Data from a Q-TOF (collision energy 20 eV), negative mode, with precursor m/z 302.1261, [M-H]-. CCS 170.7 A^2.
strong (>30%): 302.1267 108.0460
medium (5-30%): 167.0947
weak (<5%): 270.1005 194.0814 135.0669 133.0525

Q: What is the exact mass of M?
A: 303.1331
Q: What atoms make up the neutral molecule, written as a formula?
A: C14H17N5O3
Q: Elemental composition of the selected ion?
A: C14H16N5O3-
Q: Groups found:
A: amide, methoxy, pyrrolidine
Q: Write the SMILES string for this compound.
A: COC1CN(C(=O)c2cc(C3CC3)on2)CC1c1c[nH]nn1
